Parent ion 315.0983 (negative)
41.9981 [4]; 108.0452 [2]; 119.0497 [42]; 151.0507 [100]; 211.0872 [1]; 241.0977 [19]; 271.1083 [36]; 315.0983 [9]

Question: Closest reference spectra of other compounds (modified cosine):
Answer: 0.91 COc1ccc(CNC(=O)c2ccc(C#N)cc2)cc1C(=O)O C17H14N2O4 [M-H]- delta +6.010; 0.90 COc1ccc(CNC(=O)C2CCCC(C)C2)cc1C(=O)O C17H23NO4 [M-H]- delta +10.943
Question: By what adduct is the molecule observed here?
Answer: [M-H]-
Question: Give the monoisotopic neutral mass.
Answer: 316.1059
Question: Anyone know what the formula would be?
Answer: C16H16N2O5
Question: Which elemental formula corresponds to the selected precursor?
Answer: C16H15N2O5-
Question: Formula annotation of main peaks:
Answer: 271.1083 C15H15N2O3-, 241.0977 C14H13N2O2-, 151.0507 C7H7N2O2-, 119.0497 C8H7O-, 41.9981 CNO-
Question: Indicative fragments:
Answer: 41.9981 = cyanate
Question: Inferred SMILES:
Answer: COc1ccc(C(=O)NCc2ccc(OC)c(C(=O)O)c2)cn1
Question: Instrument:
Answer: Orbitrap ID-X
Question: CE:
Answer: NCE 15
